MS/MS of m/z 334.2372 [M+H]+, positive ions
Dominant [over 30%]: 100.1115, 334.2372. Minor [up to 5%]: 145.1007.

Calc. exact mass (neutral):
333.2304
Chemical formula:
C20H31NO3
Can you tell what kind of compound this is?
Benzenoids > Benzene and substituted derivatives
What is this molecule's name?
carbetapentane
Structure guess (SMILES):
CCN(CC)CCOCCOC(=O)C1(c2ccccc2)CCCC1
Which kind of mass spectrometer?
Orbitrap ID-X
Collision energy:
20% (normalized)
